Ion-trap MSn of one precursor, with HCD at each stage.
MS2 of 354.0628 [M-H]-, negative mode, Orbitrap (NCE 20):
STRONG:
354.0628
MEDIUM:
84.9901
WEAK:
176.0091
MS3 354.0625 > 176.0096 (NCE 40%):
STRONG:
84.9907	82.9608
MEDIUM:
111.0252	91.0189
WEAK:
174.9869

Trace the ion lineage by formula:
C13H15F3NO5S- -(C6H12NO3S)-> C7H3F3O2-
- Proposed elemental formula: C13H16F3NO5S
- Deduced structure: COCC1CCN(S(=O)(=O)c2c(O)cccc2OC(F)(F)F)C1
- Chemical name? 2-{[3-(methoxymethyl)pyrrolidin-1-yl]sulfonyl}-3-(trifluoromethoxy)phenol
